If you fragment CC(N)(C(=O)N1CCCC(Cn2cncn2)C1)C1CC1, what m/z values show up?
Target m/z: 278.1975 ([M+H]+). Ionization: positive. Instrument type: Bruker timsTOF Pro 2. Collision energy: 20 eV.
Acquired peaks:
84.0812 (28, C5H10N+), 95.0495 (11, C6H7O+), 136.0760 (3, C8H10NO+), 167.1294 (16, C8H15N4+), 192.1391 (31, C12H18NO+), 193.1086 (37, C9H13N4O+), 261.1717 (100, C14H21N4O+), 278.1983 (3, C14H24N5O+)
